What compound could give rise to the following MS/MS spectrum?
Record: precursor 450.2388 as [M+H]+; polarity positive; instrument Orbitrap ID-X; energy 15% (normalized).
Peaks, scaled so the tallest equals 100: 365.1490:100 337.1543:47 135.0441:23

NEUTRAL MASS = 449.2315
PRECURSOR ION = C26H32N3O4+
FRAGMENTS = 365.1490 C21H21N2O4+, 337.1543 C20H21N2O3+, 135.0441 C8H7O2+
NEUTRAL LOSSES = C5H11N (piperidine) to 365.1490
DIAGNOSTIC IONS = 135.0441 = methylenedioxybenzyl or methoxybenzoyl
FORMULA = C26H31N3O4
RDBE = 13
GROUPS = amide; methoxy; benzene ring; piperidine
NAME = N-[2-(2-METHOXYBENZOYL)-3-(PIPERIDINE-1-CARBONYL)-1,2,3,4-TETRAHYDROISOQUINOLIN-7-YL]PROPANAMIDE
SMILES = CCC(=O)Nc1ccc2c(c1)CN(C(=O)c1ccccc1OC)C(C(=O)N1CCCCC1)C2
